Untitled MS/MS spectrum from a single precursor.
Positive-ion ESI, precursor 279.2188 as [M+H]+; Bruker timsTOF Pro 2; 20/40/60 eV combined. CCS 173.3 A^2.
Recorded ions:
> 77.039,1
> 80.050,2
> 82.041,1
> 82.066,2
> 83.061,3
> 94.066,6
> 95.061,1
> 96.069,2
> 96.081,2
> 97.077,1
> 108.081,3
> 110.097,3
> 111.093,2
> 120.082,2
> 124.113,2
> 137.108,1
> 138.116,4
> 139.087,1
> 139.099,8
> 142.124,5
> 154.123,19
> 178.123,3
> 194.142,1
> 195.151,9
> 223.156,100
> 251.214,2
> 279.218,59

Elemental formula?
C15H26N4O
Candidate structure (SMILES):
CC(C)(C)n1cc(CN2CC(C)OC(C3CC3)C2)nn1
Record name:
4-[(1-tert-butyl-1H-1,2,3-triazol-4-yl)methyl]-2-cyclopropyl-6-methylmorpholine
